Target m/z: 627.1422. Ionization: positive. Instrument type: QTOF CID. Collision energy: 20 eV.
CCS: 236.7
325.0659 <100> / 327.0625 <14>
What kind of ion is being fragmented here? [2M+Na]+. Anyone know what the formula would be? C12H18N2O3S2.
